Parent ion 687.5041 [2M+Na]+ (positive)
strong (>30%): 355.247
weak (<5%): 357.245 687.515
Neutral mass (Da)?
332.2576
Best-fit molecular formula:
C19H32N4O
Assign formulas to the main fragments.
355.247 C19H32N4NaO+
MS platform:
Bruker timsTOF Pro 2
Which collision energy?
20/40/60 eV combined
Collision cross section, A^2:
263.6
